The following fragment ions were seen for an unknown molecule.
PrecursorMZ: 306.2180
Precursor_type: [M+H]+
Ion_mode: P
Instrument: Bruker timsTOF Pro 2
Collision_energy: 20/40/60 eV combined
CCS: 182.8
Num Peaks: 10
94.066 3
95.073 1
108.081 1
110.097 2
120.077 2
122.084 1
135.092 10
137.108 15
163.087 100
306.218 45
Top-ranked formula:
C17H27N3O2
Does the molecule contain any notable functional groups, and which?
methoxy, urea, pyridine
Can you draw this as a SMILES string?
COC1(C)CC(NC(=O)Nc2c(C)cc(C)nc2C)C1(C)C
